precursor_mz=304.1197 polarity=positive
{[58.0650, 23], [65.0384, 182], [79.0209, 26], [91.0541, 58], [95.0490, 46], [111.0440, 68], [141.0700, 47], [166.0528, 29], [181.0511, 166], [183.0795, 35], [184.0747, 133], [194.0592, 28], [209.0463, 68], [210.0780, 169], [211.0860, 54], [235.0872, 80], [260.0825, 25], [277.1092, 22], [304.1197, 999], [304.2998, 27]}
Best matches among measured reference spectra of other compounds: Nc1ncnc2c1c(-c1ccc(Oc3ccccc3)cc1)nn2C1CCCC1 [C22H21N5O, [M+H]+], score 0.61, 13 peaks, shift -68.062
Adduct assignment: [M+H]+
What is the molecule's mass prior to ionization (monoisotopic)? 303.1120
Identify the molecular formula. C17H13N5O
What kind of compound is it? Diphenylethers
Structural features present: benzene ring, pyrazole, pyrimidine
Structure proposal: O(c1ccccc1)c1ccc(-c2[nH]nc3ncnc(N)c23)cc1
Instrument: Orbitrap ID-X
CE: merged NCE 20/60
